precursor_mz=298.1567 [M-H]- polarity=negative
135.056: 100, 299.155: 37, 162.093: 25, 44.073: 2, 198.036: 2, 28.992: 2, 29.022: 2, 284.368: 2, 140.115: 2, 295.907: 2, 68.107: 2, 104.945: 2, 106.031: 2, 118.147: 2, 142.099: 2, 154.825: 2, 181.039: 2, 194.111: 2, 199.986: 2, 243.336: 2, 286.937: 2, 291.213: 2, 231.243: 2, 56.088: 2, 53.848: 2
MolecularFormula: C17H21N3O2
The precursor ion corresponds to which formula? C17H20N3O2-
In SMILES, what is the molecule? Cc1ccccc1CCC(=O)NC1(c2ncc[nH]2)CCOC1
Which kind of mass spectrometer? Bruker timsTOF Pro 2
Energy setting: 20/40/60 eV combined
CCS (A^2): 182.4
